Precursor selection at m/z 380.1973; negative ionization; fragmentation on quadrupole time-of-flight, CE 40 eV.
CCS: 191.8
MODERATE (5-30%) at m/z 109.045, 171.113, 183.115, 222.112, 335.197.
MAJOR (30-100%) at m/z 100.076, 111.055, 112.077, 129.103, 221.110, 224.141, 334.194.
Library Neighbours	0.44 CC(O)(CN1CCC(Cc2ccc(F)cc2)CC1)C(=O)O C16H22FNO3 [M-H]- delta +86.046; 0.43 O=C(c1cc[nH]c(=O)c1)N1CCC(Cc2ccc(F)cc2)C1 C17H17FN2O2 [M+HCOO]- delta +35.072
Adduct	[M+HCOO]-
Candidate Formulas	C18H26FN3O2 (-5.4 ppm), C19H30NO2P (-6.9 ppm), C15H27F2N3O3 (-8.8 ppm); 16 CHNOPSFCl formulas within 10 ppm
Formula	C18H26FN3O2
Precursor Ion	C19H27FN3O4-
Rdbe	7
Smiles	CC(C)NC(=O)CCNC(=O)C1CCCN1Cc1ccc(F)cc1
